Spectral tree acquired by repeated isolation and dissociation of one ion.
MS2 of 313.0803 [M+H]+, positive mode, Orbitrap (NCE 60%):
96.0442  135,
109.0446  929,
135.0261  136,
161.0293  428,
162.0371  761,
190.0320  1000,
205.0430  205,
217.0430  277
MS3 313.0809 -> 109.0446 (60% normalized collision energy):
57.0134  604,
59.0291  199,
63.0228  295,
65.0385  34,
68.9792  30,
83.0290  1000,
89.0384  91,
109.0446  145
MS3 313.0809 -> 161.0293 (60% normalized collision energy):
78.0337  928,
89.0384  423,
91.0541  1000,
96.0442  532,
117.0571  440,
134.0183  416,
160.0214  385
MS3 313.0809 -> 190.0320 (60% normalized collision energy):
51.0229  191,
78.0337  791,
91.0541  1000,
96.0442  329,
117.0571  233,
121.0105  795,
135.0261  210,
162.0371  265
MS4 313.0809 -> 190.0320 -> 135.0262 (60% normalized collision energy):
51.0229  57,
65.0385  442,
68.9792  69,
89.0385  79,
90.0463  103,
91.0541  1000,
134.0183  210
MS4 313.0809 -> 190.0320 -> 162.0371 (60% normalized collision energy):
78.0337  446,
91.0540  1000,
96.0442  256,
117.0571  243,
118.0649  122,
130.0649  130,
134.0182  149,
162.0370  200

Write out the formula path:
C17H14FN2OS+ -(C10H8N2OS)-> C7H6F+
C17H14FN2OS+ -(C8H7FNO)-> C9H7NS+
C17H14FN2OS+ -(C7H6FN)-> C10H8NOS+ -(C2HNO)-> C8H7S+
C17H14FN2OS+ -(C7H6FN)-> C10H8NOS+ -(CO)-> C9H8NS+
{"formula": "C17H13FN2OS", "name": "N-[(4-FLUOROPHENYL)METHYL]-6-(THIOPHEN-3-YL)PYRIDINE-3-CARBOXAMIDE", "smiles": "c1cc(F)ccc1CNC(=O)c1ccc(-c2ccsc2)nc1"}
